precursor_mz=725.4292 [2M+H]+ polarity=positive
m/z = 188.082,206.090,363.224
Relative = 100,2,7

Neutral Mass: 362.2107
Formula: C22H26N4O
Precursor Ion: C44H53N8O2+
Fragments: 188.082 C10H10N3O+
Smiles: c1cc(C)ccc1C1CC(C)N(C(=O)c2c(C)nn3c(C)cc(C)nc23)C1
Instrument: Bruker timsTOF Pro 2
Collision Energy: 60 eV
Ccs: 274.2
